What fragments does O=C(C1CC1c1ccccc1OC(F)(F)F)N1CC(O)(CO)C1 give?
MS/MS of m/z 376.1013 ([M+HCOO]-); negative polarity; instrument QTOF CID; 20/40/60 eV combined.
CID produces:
> 84.9899: 100
> 128.0701: 10
> 175.0368: 8
> 310.0779: 3
> 330.0996: 46
